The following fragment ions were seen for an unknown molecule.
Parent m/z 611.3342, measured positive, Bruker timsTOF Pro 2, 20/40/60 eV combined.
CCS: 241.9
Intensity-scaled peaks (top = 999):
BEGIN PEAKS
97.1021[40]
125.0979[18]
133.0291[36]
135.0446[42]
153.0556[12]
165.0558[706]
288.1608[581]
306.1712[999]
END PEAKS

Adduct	[2M+H]+
Neutral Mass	305.1627
Precursor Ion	C34H47N2O8+
Fragments	306.1712 C17H24NO4+; 288.1608 C17H22NO3+; 165.0558 C9H9O3+; 135.0446 C8H7O2+; 133.0291 C8H5O2+; 97.1021 C7H13+
Diagnostic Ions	135.0446 = methylenedioxybenzyl or methoxybenzoyl
Formula	C17H23NO4
Rdbe	7
Groups	carboxylic acid; amide; methoxy; benzene ring
Smiles	COc1ccc(CNC(=O)C2CCCC(C)C2)cc1C(=O)O
Name	2-methoxy-5-{[(3-methylcyclohexyl)formamido]methyl}benzoic acid
